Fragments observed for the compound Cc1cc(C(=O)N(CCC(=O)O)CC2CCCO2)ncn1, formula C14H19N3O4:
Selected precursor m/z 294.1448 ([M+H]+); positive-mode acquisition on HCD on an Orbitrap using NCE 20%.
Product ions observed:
major | 85.065 [C5H9O+], 294.145 [C14H20N3O4+]
moderate | 67.054 [C5H7+], 111.080 [C7H11O+], 138.066 [C6H8N3O+], 156.102 [C8H14NO2+], 192.077 [C9H10N3O2+], 204.113 [C11H14N3O+], 210.088 [C9H12N3O3+], 222.124 [C11H16N3O2+], 234.124 [C12H16N3O2+], 276.135 [C14H18N3O3+]
minor | 55.018 [C3H3O+], 57.070 [C4H9+], 96.081 [C6H10N+], 150.066 [C7H8N3O+], 258.124 [C14H16N3O2+]
